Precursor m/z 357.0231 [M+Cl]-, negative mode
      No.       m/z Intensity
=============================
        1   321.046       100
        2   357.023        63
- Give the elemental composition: C15H15ClN2O2S
- Assigned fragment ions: 321.046 C15H14ClN2O2S-
- Which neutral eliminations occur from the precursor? ClH (hydrogen chloride) to 321.046
- Proposed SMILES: c1ccsc1C(=O)NCCNC(=O)Cc1ccc(Cl)cc1
- Substance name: N-(2-{[(4-chlorophenyl)acetyl]amino}ethyl)thiophene-2-carboxamide
- Instrument: Orbitrap ID-X
- Collision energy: 20% (normalized)
